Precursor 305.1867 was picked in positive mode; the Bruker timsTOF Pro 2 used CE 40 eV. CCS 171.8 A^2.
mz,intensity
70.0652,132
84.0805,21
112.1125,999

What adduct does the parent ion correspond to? [M+H]+
Predicted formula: C17H24N2O3
Fragment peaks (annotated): 112.1125 C7H14N+, 70.0652 C4H8N+
Name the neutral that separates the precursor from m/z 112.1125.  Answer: C10H11NO3
Suggested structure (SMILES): CCCN1CCCC1C(=O)NCCc1ccc(C(=O)O)cc1
